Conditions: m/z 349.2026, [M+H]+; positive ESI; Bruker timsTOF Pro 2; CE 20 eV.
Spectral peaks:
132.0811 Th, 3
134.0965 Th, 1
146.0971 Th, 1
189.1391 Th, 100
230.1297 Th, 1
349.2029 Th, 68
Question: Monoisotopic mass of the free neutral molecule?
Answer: 348.1950
Question: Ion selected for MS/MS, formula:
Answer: C21H25N4O+
Question: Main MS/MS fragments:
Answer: 189.1391 C12H17N2+
Question: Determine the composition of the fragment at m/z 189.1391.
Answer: C12H17N2+
Question: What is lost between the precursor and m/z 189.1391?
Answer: C9H8N2O
Question: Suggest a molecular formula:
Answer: C21H24N4O
Question: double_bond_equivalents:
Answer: 12
Question: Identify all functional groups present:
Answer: tertiary amine, aniline nitrogen, benzene ring, pyrimidine
Question: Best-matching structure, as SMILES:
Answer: Cn1c(CN2CCCN(c3ccccc3)CC2)nc2ccccc2c1=O
Question: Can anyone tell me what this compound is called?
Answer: 3-methyl-2-[(4-phenyl-1,4-diazepan-1-yl)methyl]-3,4-dihydroquinazolin-4-one
